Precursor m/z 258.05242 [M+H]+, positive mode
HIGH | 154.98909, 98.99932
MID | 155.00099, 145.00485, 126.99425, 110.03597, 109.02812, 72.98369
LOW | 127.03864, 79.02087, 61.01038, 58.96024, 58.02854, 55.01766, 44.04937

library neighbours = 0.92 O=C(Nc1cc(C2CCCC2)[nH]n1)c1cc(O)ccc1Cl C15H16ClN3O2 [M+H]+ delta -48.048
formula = C11H12ClNO4
smiles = CN(CCC(=O)O)C(=O)c1cc(O)ccc1Cl
instrument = Orbitrap ID-X
collision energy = NCE 60%
